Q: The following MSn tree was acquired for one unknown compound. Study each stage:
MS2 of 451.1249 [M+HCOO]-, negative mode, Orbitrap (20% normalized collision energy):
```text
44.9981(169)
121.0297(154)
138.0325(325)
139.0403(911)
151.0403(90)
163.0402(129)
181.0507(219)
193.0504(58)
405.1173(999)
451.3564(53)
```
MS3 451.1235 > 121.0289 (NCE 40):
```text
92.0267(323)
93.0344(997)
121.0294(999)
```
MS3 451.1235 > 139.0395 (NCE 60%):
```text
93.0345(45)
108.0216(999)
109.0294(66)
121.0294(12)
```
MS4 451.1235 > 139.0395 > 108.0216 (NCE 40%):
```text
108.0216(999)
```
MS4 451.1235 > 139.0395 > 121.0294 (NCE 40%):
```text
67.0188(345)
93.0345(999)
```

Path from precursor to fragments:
C21H23O11- -(C14H18O9)-> C7H5O2-
C21H23O11- -(C14H16O8)-> C7H7O3- -(CH3O)-> C6H4O2-
C21H23O11- -(C14H16O8)-> C7H7O3- -(H2O)-> C7H5O2-
1. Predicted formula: C20H22O9
2. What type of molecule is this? Organooxygen compounds / Carbohydrates and carbohydrate conjugates
3. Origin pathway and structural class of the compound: Shikimates and Phenylpropanoids / Phenolic acids (C6-C1)
4. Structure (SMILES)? O=C(OCC1OC(Oc2ccc(O)cc2CO)C(O)C(O)C1O)c1ccccc1
5. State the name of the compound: Nigracin
6. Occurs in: Itoa orientalis
